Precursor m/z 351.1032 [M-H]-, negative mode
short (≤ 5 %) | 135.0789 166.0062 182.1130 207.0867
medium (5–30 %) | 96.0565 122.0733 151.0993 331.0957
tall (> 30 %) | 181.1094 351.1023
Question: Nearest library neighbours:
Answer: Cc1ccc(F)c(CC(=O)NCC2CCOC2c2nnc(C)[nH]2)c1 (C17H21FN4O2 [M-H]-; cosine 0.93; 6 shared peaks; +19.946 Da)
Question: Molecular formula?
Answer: C16H18ClFN4O2
Question: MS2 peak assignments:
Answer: 331.0957 C16H16ClN4O2-, 181.1094 C8H13N4O-, 166.0062 C8H5ClNO-, 151.0993 C7H11N4-, 96.0565 C4H6N3-
Question: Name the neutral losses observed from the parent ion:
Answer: FH (hydrogen fluoride) to 331.0957
Question: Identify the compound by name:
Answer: 2-(3-chloro-2-fluorophenyl)-N-{[(2S,3S)-2-(5-methyl-4H-1,2,4-triazol-3-yl)oxolan-3-yl]methyl}acetamide
Question: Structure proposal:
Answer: c1(Cl)cccc(CC(=O)NCC2CCOC2c2nnc(C)[nH]2)c1F
Question: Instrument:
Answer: Bruker timsTOF Pro 2
Question: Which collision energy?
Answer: 20/40/60 eV combined
Question: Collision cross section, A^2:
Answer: 190.8
